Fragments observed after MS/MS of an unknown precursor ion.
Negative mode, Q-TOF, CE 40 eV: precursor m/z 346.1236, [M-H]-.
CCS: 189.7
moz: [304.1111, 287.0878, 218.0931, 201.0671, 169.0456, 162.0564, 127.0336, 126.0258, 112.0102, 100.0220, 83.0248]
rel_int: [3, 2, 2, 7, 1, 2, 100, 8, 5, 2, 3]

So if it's [M-H]-, the molecule itself is 346.1236 + 1.0073 = 347.1309 Da.
Considering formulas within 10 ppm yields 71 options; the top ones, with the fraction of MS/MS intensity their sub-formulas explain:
C10H21N9OS2 -0.5 ppm, 100%
C17H21N3O3S +1.5 ppm, 100%
C12H16F3N7O2 -2.5 ppm, 100%
C15H26NO4PS -3.3 ppm, 100%
C12H22ClN7OS +3.9 ppm, 100%
Coverage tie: C17H21N3O3S and C10H21N9OS2. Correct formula C17H21N3O3S, mass error +1.5 ppm, RDBE 9.
Assign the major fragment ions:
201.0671 C11H9N2O2-, loss of C6H11NOS
127.0336 C5H7N2S-, loss of C12H13NO3
126.0258 C5H6N2S-, loss of C12H14NO3
112.0102 C4H4N2S-, loss of C13H16NO3
Observed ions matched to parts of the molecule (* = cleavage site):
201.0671 *NC(=O)CC(NC(C)=O)c1ccc(*)cc1
127.0336 *Nc1nc(C)c(C)s1
126.0258 *Nc1nc(C)c(C)s1
Conclusion: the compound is c1cc(C(CC(=O)Nc2nc(C)c(C)s2)NC(C)=O)ccc1OC, formula C17H21N3O3S.
